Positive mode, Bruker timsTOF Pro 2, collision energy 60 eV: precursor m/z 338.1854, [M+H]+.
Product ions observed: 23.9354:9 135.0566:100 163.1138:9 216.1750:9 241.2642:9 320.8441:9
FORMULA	C20H23N3O2
SMILES	CC(C)c1ccc2c(c1)CCCN2C(=O)CNC(=O)c1cccnc1
NAME	N-{2-oxo-2-[6-(propan-2-yl)-1,2,3,4-tetrahydroquinolin-1-yl]ethyl}pyridine-3-carboxamide
